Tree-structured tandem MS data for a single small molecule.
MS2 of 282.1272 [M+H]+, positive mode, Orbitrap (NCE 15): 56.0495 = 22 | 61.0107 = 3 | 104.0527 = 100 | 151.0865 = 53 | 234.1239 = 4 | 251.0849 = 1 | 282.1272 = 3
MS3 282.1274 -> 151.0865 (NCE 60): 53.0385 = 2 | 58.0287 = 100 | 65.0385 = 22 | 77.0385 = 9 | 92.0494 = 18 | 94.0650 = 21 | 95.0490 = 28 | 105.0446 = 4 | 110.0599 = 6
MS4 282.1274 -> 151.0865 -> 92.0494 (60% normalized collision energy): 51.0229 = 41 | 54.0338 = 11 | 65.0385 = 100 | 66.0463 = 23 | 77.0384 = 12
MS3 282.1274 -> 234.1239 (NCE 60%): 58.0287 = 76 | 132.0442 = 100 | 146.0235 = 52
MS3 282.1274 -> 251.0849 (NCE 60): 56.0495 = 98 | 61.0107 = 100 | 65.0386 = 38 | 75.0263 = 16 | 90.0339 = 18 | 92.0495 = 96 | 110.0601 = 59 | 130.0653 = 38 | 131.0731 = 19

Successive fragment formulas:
C13H20N3O2S+ -(C5H9NOS)-> C8H11N2O+ -(C2H5NO)-> C6H6N+
C13H20N3O2S+ -(CH4S)-> C12H16N3O2+
C13H20N3O2S+ -(CH5N)-> C12H15N2O2S+
{"formula": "C13H19N3O2S", "smiles": "CNC(=O)c1cccc(NC(=O)C(N)CCSC)c1"}
